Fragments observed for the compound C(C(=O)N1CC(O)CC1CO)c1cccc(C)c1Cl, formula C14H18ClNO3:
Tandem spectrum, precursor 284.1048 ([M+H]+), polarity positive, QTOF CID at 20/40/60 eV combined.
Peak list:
<mz>118.0866 139.0313 284.1052 103.0546 100.0761 77.0387 82.0653</mz>
<intensity>100.0 97.1 42.9 25.9 25.8 17.2 15.4</intensity>
<ion>"C5H12NO2+" "C8H8Cl+" "C14H19ClNO3+" "C8H7+" "C5H10NO+" "C6H5+" "C5H8N+"</ion>
